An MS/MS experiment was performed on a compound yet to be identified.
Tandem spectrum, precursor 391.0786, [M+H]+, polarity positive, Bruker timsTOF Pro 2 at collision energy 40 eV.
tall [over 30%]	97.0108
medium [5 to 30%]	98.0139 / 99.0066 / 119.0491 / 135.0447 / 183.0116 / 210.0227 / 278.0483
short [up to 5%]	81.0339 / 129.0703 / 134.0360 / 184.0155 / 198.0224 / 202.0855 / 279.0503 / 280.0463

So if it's [M+H]+, the molecule itself is 391.0786 - 1.0073 = 390.0713 Da.
How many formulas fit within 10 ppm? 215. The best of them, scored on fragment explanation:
C10H12ClFN10O4 -0.6 ppm, 100%
C16H12F2N6O2S +0.7 ppm, 100%
C18H18N2O4S2 +1.3 ppm, 100%
Candidate C18H18N2O4S2 preferred (+1.3 ppm, RDBE 11); candidates such as C10H12ClFN10O4 achieve the same coverage only with more heteroatom kinds.
Which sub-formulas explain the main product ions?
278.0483 C13H12NO4S+, loss of C5H7NS
210.0227 C9H8NO3S+, loss of C9H11NOS
183.0116 C8H7O3S+, loss of C10H12N2OS
119.0491 C8H7O+, loss of C10H12N2O3S2
97.0108 C5H5S+, loss of C13H14N2O4S
For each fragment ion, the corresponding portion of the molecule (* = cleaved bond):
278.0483 *C(=O)c1cc(S(=O)(=O)NCc2ccco2)ccc1C
183.0116 *C(=O)c1cc(S(*)(=O)=O)ccc1C
119.0491 *C(=O)c1cc(*)ccc1C
97.0108 *Cc1cccs1
Annotation: Cc1ccc(S(=O)(=O)NCc2ccco2)cc1C(=O)NCc1cccs1, C18H18N2O4S2
